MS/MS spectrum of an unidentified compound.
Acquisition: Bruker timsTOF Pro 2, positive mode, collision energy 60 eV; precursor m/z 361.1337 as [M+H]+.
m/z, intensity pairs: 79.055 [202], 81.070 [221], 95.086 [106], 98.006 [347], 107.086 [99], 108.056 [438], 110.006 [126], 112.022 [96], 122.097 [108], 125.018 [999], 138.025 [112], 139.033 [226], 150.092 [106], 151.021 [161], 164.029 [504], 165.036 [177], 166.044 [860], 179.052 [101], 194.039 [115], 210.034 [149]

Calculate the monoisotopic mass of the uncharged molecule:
360.1256
Formula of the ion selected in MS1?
C17H21N4O3S+
Formula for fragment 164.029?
C7H6N3S+
If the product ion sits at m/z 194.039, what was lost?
C9H13NO2
Provide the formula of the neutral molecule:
C17H20N4O3S
What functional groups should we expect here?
carboxylic acid, amide, pyrrolidine, pyrazole, thiazole
Propose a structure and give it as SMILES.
Cn1cc(-c2ncc(C(=O)N3C(C(=O)O)CC4CCCCC43)s2)cn1
